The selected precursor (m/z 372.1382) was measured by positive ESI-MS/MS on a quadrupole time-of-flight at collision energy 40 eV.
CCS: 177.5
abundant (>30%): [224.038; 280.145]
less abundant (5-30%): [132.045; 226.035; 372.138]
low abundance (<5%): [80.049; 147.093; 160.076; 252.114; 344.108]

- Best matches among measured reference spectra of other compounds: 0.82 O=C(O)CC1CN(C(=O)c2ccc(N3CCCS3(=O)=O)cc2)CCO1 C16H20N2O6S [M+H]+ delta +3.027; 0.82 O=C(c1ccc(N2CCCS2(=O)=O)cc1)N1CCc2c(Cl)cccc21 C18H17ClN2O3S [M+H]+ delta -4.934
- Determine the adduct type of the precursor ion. [M+H]+
- How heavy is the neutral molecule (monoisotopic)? 371.1304
- Neutral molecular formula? C19H21N3O3S
- Structural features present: amide; aniline nitrogen; sulfonamide; benzene ring; pyridine; pyrrolidine
- In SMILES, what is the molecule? O=C(c1ccc(N2CCCS2(=O)=O)cc1)N1CCCC1c1ccncc1
